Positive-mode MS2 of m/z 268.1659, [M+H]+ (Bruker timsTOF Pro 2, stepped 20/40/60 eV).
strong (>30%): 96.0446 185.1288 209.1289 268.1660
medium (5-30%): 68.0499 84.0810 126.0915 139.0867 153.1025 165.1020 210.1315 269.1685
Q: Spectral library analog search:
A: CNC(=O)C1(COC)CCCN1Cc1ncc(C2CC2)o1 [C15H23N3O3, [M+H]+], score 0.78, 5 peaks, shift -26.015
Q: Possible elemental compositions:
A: C13H21N3O3 (+1.2 ppm), C10H22FN3O4 (-3.0 ppm), C13H24ClF2N (+7.8 ppm); 10 CHNOPSFCl formulas within 10 ppm
Q: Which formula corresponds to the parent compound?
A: C13H21N3O3
Q: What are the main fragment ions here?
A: 209.1289 C11H17N2O2+; 185.1288 C9H17N2O2+; 96.0446 C5H6NO+
Q: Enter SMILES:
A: CC(=O)NCC1CN(Cc2cc(C)no2)CCCO1
